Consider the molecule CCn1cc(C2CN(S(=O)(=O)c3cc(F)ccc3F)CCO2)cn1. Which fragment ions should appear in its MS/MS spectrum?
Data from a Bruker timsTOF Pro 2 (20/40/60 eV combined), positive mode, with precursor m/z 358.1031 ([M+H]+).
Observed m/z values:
358.104 <100> C15H18F2N3O3S+
262.035 <6> C10H10F2NO3S+
220.025 <8> C8H8F2NO2S+
181.121 <53>
176.982 <7> C6H3F2O2S+
150.103 <32> C8H12N3+
139.087 <6> C7H11N2O+
125.071 <13> C6H9N2O+
123.092 <9> C7H11N2+
113.020 <6> C6H3F2+
97.076 <14> C5H9N2+
84.045 <8> C4H6NO+
